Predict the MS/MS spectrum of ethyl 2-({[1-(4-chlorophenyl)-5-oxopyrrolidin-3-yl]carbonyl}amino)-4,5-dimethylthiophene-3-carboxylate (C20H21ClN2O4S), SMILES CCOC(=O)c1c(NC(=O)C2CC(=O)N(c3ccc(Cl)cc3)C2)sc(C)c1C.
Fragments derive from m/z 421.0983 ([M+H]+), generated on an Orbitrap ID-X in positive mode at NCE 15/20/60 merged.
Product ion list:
105.0568 [2]; 132.0805 [2]; 140.0258 [100]; 154.0317 [3]; 208.0425 [6]; 236.0375 [37]; 375.0562 [30]; 421.0984 [6]
